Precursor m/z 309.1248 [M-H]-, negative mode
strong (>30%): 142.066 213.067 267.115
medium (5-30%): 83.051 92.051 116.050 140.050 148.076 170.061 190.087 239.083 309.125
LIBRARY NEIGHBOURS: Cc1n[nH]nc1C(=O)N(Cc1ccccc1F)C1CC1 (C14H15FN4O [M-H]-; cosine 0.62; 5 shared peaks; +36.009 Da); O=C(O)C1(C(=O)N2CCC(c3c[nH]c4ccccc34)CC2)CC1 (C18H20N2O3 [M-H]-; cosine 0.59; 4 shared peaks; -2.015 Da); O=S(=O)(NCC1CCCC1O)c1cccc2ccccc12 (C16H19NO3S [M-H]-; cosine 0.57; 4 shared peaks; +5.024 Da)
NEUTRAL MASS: 310.1317
FORMULA: C18H18N2O3
SMILES: O=C(NC1CC12CC(O)C2)c1ccc(=O)n(-c2ccccc2)c1
NAME: N-{5-hydroxyspiro[2.3]hexan-1-yl}-6-oxo-1-phenyl-1,6-dihydropyridine-3-carboxamide
INSTRUMENT: Bruker timsTOF Pro 2
COLLISION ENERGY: 20/40/60 eV combined
CCS: 183.5
